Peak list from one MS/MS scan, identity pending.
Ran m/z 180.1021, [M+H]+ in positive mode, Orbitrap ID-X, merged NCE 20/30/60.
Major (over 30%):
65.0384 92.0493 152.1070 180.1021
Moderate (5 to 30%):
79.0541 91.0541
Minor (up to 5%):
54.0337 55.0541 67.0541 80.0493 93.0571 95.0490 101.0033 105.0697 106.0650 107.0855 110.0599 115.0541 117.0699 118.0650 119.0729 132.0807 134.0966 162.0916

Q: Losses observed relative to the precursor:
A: CO (carbon monoxide) to 152.1070
Q: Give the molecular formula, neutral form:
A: C10H13NO2
Q: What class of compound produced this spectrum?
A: Pyridines and derivatives / Pyridinecarboxylic acids and derivatives
Q: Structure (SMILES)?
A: CCCCc1ccc(C(=O)O)nc1
Q: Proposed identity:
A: fusaric acid
